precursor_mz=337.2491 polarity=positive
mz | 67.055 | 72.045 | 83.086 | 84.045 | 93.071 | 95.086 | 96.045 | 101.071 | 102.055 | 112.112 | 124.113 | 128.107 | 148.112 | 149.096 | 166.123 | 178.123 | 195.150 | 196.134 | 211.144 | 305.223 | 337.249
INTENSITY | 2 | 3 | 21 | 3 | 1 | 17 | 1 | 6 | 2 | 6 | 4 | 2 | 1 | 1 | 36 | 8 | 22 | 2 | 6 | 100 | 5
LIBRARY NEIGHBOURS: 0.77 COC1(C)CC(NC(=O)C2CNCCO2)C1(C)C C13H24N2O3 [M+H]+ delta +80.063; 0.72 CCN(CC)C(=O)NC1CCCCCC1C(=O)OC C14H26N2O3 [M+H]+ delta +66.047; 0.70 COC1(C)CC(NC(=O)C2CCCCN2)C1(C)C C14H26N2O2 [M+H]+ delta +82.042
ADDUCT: [M+H]+
CANDIDATE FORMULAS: C19H32N2O3 (+1.6 ppm), C17H37O4P (-3.3 ppm), C12H29FN8O2 (+6.2 ppm); 16 CHNOPSFCl formulas within 10 ppm
FORMULA: C19H32N2O3
FRAGMENTS: 305.223 C18H29N2O2+; 195.150 C11H19N2O+; 166.123 C10H16NO+
GROUPS: amide; methoxy
SMILES: COC1(CNC(=O)C2CN(C(=O)C3CCCCC3)C2)CCCCC1
INSTRUMENT: Bruker timsTOF Pro 2
COLLISION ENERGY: 20/40/60 eV combined
CCS: 195.2
